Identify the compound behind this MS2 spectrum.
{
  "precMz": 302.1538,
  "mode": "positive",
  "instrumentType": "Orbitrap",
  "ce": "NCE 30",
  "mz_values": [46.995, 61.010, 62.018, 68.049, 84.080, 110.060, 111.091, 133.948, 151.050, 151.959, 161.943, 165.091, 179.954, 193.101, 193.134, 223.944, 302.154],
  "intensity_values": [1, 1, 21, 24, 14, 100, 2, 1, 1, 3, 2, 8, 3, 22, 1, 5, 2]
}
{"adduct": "[M+H]+", "formula": "C13H23N3O3S", "smiles": "Cc1noc(C)c1CN1CCCC(N(C)S(C)(=O)=O)C1", "name": "N-{1-[(3,5-dimethyl-1,2-oxazol-4-yl)methyl]piperidin-3-yl}-N-methylmethanesulfonamide"}
